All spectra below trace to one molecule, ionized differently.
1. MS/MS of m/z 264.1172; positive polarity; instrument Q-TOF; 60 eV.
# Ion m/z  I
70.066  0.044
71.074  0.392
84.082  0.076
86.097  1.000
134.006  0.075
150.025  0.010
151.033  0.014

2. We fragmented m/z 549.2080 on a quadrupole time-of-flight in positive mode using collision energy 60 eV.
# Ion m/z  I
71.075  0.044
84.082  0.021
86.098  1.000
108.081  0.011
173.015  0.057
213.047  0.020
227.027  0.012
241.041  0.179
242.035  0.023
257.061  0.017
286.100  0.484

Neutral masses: 263.1099 from 264.1172 as [M+H]+, 263.1094 from 549.2080 as [2M+Na]+.
Formula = C13H17N3OS
Fragments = from the [M+H]+ precursor, 134.006 C7H4NS+, 86.097 C5H12N+, 84.082 C5H10N+, 71.074 C4H9N+, 70.066 C4H8N+
Smiles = CCC(C(=O)Nc1nccc2sccc12)N(C)C
Name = 2-(dimethylamino)-N-{thieno[3,2-c]pyridin-4-yl}butanamide
